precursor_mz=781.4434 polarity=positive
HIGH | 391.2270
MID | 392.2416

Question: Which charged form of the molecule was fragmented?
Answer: [2M+H]+
Question: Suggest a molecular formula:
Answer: C22H26N6O
Question: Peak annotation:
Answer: 391.2270 C22H27N6O+
Question: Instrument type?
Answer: Bruker timsTOF Pro 2
Question: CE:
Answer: 20 eV
Question: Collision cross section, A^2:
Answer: 280.8
